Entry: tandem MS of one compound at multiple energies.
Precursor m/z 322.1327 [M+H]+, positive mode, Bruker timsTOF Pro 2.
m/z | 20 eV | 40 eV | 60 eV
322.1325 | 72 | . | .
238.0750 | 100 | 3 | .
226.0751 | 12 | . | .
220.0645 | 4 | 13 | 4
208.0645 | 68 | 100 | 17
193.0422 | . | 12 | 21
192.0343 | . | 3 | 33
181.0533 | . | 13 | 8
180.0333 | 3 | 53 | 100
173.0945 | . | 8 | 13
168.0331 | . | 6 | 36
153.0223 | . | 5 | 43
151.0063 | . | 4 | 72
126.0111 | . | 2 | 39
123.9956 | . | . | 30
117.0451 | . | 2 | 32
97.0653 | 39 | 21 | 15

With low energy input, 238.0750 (C11H13ClN3O+) is the prominent product ion; with high energy input, 180.0333 (C8H7ClN3+) is.
FORMULA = C16H20ClN3O2
NAME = 5-chloro-4-methyl-2-{2-methyl-1,8-dioxa-4-azaspiro[5.5]undecan-4-yl}pyridine-3-carbonitrile
SMILES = Cc1c(Cl)cnc(N2CC(C)OC3(CCCOC3)C2)c1C#N
